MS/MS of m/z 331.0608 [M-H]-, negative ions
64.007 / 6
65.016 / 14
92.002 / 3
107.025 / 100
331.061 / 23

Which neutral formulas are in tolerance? C14H5FN10 (-0.6 ppm), C15H13ClN4O3 (+1.4 ppm), C13H9F5N4O (-4.7 ppm), C9H13F4N4O3P (+5.8 ppm); 99 CHNOPSFCl formulas within 10 ppm. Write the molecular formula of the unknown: C15H13ClN4O3. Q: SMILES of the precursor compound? c1(Cl)ccc(NC(=O)c2nn(C)c(=O)c3noc(C)c23)c(C)c1. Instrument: Bruker timsTOF Pro 2. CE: stepped 20/40/60 eV. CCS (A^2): 177.2.
